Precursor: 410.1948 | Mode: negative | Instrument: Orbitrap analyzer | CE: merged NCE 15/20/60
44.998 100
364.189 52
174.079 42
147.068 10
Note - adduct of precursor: [M+HCOO]-
Identify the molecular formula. C19H23N7O
Annotate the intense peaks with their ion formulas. 364.189 C19H22N7O-; 174.079 C8H8N5-; 147.068 C7H7N4-
In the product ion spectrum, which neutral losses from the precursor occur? CH2O2 (formic acid from the adduct) to 364.189
Identify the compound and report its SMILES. Cc1cc(N2CCN(C(=O)c3ccc(N(C)C)cc3)CC2)nc2nncn12
Molecule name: N,N-DIMETHYL-4-(4-{5-METHYL-[1,2,4]TRIAZOLO[4,3-A]PYRIMIDIN-7-YL}PIPERAZINE-1-CARBONYL)ANILINE
